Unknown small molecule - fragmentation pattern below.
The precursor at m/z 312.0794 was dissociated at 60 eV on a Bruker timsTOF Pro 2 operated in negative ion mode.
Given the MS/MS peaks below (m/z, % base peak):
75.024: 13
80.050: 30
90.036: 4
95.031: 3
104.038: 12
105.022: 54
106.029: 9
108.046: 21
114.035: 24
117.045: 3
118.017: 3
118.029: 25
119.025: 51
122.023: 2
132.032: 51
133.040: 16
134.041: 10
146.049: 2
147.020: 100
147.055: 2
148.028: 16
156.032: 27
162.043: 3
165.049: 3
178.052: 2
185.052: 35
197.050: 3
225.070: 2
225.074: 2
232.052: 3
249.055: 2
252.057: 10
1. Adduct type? [M-H]-
2. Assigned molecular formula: C16H12FN3O3
3. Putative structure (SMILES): Cn1ccc(C(=O)Nc2cc(-c3ccccc3F)no2)cc1=O
